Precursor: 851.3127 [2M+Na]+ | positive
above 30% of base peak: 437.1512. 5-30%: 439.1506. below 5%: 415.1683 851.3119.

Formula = C22H26N2O4S
Instrument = Bruker timsTOF Pro 2
Collision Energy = 20 eV
Ccs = 271.1
